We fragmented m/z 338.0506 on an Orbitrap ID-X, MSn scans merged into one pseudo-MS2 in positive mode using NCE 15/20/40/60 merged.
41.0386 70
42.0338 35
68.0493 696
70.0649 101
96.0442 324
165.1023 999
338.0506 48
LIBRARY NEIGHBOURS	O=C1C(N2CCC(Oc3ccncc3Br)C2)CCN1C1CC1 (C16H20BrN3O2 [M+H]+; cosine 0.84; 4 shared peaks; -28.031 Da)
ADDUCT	[M+H]+
FORMULA	C14H16BrN3O2
FRAGMENTS	165.1023 C9H13N2O+; 96.0442 C5H6NO+; 68.0493 C4H6N+
RDBE	8
SMILES	C1C(Oc2ccncc2Br)CCN1Cc1coc(C)n1
